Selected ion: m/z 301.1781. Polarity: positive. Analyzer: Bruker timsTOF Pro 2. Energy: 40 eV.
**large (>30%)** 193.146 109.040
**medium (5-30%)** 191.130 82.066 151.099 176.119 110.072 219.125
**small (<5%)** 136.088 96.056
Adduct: [M+H]+
Formula: C15H20N6O
Fragments: 193.146 C10H17N4+, 191.130 C10H15N4+, 109.040 C5H5N2O+
Rdbe: 9
Groups: amide, piperidine, pyrazole
Name: 4-(4-cyclopropyl-4H-1,2,4-triazol-3-yl)-1-(5-methyl-1H-pyrazole-4-carbonyl)piperidine
Smiles: Cc1[nH]ncc1C(=O)N1CCC(c2nncn2C2CC2)CC1
